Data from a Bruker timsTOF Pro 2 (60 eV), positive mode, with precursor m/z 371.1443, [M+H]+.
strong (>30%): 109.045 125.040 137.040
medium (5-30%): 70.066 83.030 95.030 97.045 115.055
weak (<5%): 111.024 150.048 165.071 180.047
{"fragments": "137.040 C8H6FO+, 125.040 C7H6FO+, 115.055 C9H7+, 109.045 C7H6F+, 97.045 C6H6F+, 95.030 C6H4F+, 83.030 C5H4F+, 70.066 C4H8N+", "diagnostic_ions": "109.045 = fluorobenzyl; 70.066 = pyrrolinium (proline/pyrrolidine immonium)", "formula": "C17H23FN2O4S", "rdbe": "7", "smiles": "CS(=O)(=O)CC1(CNC(=O)N2CCC(Oc3cccc(F)c3)C2)CC1", "name": "3-(3-fluorophenoxy)-N-{[1-(methanesulfonylmethyl)cyclopropyl]methyl}pyrrolidine-1-carboxamide"}
